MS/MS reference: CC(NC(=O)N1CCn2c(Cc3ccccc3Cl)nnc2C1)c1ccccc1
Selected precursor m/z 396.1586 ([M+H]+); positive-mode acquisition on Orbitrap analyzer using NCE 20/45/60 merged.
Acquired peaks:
105.0697|100 (C8H9+); 249.0901|68 (C12H14ClN4+); 396.1582|51 (C21H23ClN5O+); 292.0960|50 (C13H15ClN5O+); 224.0585|38; 125.0152|35 (C7H6Cl+); 152.0261|20; 44.0495|16 (C2H6N+); 206.0480|13 (C10H9ClN3+); 247.0745|12 (C12H12ClN4+); 56.0494|9 (C3H6N+); 79.0541|9 (C6H7+)
